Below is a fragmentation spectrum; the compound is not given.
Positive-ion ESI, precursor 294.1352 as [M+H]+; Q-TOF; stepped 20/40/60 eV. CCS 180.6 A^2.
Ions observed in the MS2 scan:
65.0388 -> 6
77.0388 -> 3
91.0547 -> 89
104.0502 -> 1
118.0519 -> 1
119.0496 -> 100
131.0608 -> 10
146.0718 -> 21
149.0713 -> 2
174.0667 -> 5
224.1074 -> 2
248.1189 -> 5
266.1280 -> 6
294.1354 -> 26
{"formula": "C16H15N5O", "name": "3-methyl-N-[2-methyl-3-(1H-1,2,3,4-tetrazol-1-yl)phenyl]benzamide", "smiles": "Cc1cccc(C(=O)Nc2cccc(-n3cnnn3)c2C)c1"}
